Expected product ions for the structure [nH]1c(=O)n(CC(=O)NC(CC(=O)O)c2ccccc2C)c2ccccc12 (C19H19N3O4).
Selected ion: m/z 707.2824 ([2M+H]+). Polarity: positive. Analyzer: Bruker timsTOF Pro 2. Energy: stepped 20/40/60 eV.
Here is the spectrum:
#peak_mz  height
354.146  999
192.077  861
175.051  551
147.055  440
121.065  370
120.081  182
145.065  171
294.124  135
336.134  129
